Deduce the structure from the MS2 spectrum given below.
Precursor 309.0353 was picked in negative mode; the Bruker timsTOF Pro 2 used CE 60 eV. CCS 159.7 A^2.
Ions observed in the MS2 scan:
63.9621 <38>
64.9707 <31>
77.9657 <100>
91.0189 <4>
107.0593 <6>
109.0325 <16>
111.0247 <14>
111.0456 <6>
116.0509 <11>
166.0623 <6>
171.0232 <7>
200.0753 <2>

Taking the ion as [M-H]-, the neutral mass is 309.0353 + 1.0073 = 310.0426 Da.
Formula: C13H11FN2O4S, +0.7 ppm, RDBE 9 (one of 84 candidates at 10 ppm).
Fragment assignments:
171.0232 C6H7N2O2S-, loss of C7H3FO2
111.0247 C6H4FO-, loss of C7H6N2O3S
91.0189 C6H3O-, loss of C7H7FN2O3S
77.9657 NO2S-, loss of C13H10FNO2
64.9707 HO2S-, loss of C13H9FN2O2
63.9621 O2S-, loss of C13H10FN2O2
We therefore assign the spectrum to O=C(O)c1ccc(F)c(S(=O)(=O)NCc2ccccn2)c1, a compound of formula C13H11FN2O4S.
